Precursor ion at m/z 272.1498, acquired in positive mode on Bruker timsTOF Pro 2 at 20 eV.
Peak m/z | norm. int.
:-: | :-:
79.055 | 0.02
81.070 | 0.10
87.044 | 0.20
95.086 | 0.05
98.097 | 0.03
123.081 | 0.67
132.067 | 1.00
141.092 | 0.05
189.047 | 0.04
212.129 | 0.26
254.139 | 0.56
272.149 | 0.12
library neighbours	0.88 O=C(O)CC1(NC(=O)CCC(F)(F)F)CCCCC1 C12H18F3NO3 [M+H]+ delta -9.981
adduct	[M+H]+
neutral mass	271.1420
candidate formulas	C13H21NO5 (+2.0 ppm), C8H22ClN5O3 (+5.2 ppm), C14H22FNOS (+7.0 ppm); 13 CHNOPSFCl formulas within 10 ppm
formula	C13H21NO5
fragments	254.139 C13H20NO4+; 132.067 C5H10NO3+; 123.081 C8H11O+
smiles	O=C(O)CC1(NC(=O)C2COCCO2)CCCCC1
name	2-[1-(1,4-dioxane-2-amido)cyclohexyl]acetic acid
